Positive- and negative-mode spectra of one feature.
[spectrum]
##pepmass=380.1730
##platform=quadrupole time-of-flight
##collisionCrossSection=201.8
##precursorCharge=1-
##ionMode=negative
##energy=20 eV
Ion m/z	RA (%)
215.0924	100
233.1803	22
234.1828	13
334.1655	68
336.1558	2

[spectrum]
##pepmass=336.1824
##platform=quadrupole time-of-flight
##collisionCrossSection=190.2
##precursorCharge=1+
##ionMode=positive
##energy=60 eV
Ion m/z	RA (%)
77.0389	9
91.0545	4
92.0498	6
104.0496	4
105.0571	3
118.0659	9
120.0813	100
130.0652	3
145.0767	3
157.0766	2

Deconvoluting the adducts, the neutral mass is 335.1748 from 380.1730 as [M+HCOO]-, 335.1751 from 336.1824 as [M+H]+.
1. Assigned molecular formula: C19H21N5O
2. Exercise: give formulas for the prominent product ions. from the [M+H]+ precursor, 120.0813 C8H10N+, 118.0659 C8H8N+, 92.0498 C6H6N+, 91.0545 C7H7+, 77.0389 C6H5+
3. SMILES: Cc1c(NC(=O)NCCc2ccncc2C)cnn1-c1ccccc1
